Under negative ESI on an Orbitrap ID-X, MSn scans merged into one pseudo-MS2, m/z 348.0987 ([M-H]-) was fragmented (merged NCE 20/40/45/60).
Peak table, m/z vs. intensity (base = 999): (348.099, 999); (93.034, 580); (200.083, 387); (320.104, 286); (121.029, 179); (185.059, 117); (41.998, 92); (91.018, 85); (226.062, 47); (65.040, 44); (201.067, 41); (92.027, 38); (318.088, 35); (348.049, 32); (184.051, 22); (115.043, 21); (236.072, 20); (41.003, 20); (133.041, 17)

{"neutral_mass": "349.1063", "precursor_ion": "C19H14N3O4-", "fragments": "320.104 C18H14N3O3-, 226.062 C12H8N3O2-, 200.083 C11H10N3O-, 185.059 C10H7N3O-, 121.029 C7H5O2-, 93.034 C6H5O-, 91.018 C6H3O-, 41.998 CNO-", "neutral_losses": "CO (carbon monoxide) to 320.104", "diagnostic_ions": "41.998 = cyanate", "formula": "C19H15N3O4", "rdbe": "14", "groups": "amide; benzene ring", "smiles": "Cn1nc(-c2ccc(NC(=O)c3ccc4c(c3)OCO4)cc2)ccc1=O"}
